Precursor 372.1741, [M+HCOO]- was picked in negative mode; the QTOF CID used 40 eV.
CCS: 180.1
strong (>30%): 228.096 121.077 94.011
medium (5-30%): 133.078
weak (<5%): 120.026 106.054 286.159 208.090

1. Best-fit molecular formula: C16H23F2N3O2
2. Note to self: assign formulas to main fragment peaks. 228.096 C10H12F2N3O-, 121.077 C7H9N2-, 94.011 C2H2F2NO-
3. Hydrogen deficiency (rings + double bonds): 6
4. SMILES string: c1cc(C2CCN(C(=O)C(F)(F)C3(O)CCCCC3)CC2)[nH]n1
